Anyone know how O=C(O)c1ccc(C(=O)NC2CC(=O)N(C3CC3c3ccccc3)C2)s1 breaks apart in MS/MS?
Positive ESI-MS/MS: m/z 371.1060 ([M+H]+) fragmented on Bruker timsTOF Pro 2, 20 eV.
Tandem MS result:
above 30% of base peak at m/z 200.1076 [C13H14NO+].
5-30% at m/z 117.0707 [C9H9+], 172.1122 [C12H14N+], 267.0431 [C11H11N2O4S+], 371.1068 [C19H19N2O4S+].
below 5% at m/z 84.0450 [C4H6NO+], 91.0554 [C7H7+], 96.0450 [C5H6NO+], 154.9799 [C6H3O3S+], 196.0072 [C8H6NO3S+].
